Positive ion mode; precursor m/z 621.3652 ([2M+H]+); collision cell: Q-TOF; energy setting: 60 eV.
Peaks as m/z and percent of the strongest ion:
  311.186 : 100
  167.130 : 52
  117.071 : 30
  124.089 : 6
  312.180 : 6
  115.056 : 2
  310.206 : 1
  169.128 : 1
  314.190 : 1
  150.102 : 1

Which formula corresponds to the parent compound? C18H22N4O
Which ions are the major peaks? 311.186 C18H23N4O+; 167.130 C8H15N4+; 117.071 C9H9+
Enter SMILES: CC(C)c1nnc2n1CCN(C(=O)C1CCc3ccccc31)C2
